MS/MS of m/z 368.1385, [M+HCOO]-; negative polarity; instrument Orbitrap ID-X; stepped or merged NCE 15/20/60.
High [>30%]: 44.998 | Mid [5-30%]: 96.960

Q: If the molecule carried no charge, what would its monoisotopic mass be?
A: 323.1401
Q: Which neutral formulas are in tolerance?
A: C9H21F4N5OS (0.0 ppm), C16H22ClN3O2 (+0.8 ppm), C14H21N5O2S (-4.0 ppm); 18 CHNOPSFCl formulas within 5 ppm
Q: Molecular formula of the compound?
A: C16H22ClN3O2
Q: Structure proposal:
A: CC(Cc1cccc(Cl)c1)C(=O)N1CCCN(C(N)=O)CC1
